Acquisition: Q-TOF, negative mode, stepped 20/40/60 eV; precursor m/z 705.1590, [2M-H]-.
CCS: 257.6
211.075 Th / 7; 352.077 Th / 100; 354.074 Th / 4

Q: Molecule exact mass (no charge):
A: 353.0834
Q: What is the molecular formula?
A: C18H15N3O3S
Q: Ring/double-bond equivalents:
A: 13
